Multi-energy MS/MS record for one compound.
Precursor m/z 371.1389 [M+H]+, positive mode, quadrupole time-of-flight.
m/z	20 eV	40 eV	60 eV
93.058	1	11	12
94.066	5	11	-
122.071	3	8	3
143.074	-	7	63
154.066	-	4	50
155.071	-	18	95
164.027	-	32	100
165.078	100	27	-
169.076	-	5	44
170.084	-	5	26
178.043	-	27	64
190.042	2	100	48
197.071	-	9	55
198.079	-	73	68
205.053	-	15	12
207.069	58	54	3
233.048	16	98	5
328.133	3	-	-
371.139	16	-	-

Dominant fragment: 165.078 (C7H9N4O+) at low energy, 164.027 (C9H7ClN+) at high energy.
Determine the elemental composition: C18H19ClN6O
SMILES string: c1(Cl)cccc2c1cc1n2CCN(C(=O)NCc2cn(CC=C)nn2)C1
